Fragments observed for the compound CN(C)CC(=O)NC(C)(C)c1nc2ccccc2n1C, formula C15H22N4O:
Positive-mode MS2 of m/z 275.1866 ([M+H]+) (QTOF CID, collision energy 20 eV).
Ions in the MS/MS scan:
major: 173.108 275.187
moderate: 133.077 202.135 230.129
